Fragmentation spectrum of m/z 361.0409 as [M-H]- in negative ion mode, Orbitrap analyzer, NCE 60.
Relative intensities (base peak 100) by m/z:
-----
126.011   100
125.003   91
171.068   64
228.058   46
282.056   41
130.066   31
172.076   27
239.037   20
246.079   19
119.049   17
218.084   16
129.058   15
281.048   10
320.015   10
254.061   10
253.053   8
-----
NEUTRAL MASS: 362.0492
PRECURSOR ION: C17H14ClN2O3S-
FRAGMENTS: 172.076 C11H10NO-; 130.066 C9H8N-; 129.058 C9H7N-; 126.011 C6H5ClN-
FORMULA: C17H15ClN2O3S
RDBE: 11
GROUPS: aniline nitrogen, sulfonamide, benzene ring, aryl chloride
NAME: N-(4-CHLOROPHENYL)-4-(3,5-DIMETHYL-1,2-OXAZOL-4-YL)BENZENE-1-SULFONAMIDE
SMILES: Cc1noc(C)c1-c1ccc(S(=O)(=O)Nc2ccc(Cl)cc2)cc1
